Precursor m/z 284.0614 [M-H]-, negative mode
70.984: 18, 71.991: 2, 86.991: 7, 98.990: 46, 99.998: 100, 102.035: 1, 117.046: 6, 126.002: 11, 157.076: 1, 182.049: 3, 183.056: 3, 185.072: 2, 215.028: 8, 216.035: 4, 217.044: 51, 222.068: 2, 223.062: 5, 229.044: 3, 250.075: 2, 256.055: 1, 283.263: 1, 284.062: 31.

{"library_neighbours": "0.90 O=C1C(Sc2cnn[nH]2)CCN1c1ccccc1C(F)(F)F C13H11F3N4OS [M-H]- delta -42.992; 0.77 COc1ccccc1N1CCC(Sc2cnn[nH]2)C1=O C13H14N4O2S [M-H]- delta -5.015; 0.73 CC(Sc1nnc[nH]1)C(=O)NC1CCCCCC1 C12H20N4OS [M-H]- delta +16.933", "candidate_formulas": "C13H11N5OS (+0.9 ppm), C9H14ClF2N3O3 (-1.8 ppm), C7H14Cl2FN7 (+5.3 ppm), C9H13F2NO7 (+9.4 ppm); 34 CHNOPSFCl formulas within 10 ppm", "formula": "C13H11N5OS", "precursor_ion": "C13H10N5OS-", "fragments": "217.044 C11H9N2OS-; 99.998 C2H2N3S-; 98.990 C4H3OS-", "smiles": "N#Cc1ccc(N2CCC(Sc3cnn[nH]3)C2=O)cc1", "name": "4-[2-oxo-3-(1H-1,2,3-triazol-5-ylsulfanyl)pyrrolidin-1-yl]benzonitrile", "instrument": "Bruker timsTOF Pro 2", "collision_energy": "20/40/60 eV combined", "ccs": "162.9"}
